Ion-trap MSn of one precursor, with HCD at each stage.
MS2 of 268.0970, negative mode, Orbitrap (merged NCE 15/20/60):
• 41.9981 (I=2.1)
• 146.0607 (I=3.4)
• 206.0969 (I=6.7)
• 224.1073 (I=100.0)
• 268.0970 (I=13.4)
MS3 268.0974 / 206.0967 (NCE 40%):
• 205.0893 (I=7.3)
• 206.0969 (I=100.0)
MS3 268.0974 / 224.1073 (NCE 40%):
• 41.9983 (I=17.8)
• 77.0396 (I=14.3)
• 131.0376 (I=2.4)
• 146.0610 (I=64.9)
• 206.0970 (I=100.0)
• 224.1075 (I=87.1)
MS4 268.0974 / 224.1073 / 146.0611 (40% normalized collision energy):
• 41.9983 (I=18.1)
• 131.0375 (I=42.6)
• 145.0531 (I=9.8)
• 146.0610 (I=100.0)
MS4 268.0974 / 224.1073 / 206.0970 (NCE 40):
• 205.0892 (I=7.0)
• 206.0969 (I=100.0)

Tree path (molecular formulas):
C16H14NO3-, minus CH2O3 gives C15H12N-
C16H14NO3-, minus CO2 gives C15H14NO-, minus C6H6 gives C9H8NO-
C16H14NO3-, minus CO2 gives C15H14NO-, minus H2O gives C15H12N-
Adduct	[M-H]-
Formula	C16H15NO3
Smiles	Cc1cccc(C)c1NC(=O)c1ccccc1C(=O)O
Name	Ftaxilide
